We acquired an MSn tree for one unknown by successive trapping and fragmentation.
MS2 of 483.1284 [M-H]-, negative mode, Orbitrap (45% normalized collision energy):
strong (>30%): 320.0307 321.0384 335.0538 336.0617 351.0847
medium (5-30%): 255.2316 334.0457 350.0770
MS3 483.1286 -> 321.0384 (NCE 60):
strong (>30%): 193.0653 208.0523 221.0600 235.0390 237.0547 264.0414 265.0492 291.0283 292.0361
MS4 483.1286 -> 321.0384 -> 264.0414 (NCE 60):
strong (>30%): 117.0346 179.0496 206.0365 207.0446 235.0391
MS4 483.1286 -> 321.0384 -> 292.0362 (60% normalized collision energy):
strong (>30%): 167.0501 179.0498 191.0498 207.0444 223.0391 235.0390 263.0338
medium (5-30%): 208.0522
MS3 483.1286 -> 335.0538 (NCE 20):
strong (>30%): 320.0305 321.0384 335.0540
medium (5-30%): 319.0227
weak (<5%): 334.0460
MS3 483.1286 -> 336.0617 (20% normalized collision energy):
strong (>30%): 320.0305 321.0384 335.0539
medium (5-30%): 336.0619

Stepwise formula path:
C25H23O10- -(C7H14O4)-> C18H9O6- -(C2HO2)-> C16H8O4-
C25H23O10- -(C7H14O4)-> C18H9O6- -(CHO)-> C17H8O5-
C25H23O10- -(C6H12O4)-> C19H11O6-
C25H23O10- -(C6H11O4)-> C19H12O6-
1. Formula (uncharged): C25H24O10
2. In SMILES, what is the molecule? COc1c(-c2ccc(O)cc2)cc(OC)c2c1oc1cc(O)c(OC3OC(CO)C(O)C3O)cc12
